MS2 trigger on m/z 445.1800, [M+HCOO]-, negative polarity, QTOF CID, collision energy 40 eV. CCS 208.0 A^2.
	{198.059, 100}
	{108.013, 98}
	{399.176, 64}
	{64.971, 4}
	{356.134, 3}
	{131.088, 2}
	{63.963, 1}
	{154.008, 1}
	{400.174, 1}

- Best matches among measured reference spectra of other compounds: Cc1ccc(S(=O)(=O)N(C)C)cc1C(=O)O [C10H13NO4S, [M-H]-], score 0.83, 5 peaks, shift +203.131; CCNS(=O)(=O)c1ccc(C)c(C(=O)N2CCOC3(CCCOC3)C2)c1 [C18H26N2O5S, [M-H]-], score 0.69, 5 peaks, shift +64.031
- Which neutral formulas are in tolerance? C22H28N2O3S (-0.7 ppm), C23H21FN6 (+1.6 ppm), C15H25FN8O2S (+3.2 ppm), C12H27Cl2FN10 (+9.2 ppm); 107 CHNOPSFCl formulas within 10 ppm
- Which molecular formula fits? C22H28N2O3S
- Note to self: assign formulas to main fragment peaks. 399.176 C22H27N2O3S-; 198.059 C9H12NO2S-; 108.013 C2H6NO2S-
- Neutral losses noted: CH2O2 (formic acid from the adduct) to 399.176
- Known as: 5-(dimethylsulfamoyl)-2-methyl-N-[1-(5,6,7,8-tetrahydronaphthalen-2-yl)ethyl]benzamide
- Which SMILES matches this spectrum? Cc1ccc(S(=O)(=O)N(C)C)cc1C(=O)NC(C)c1ccc2c(c1)CCCC2
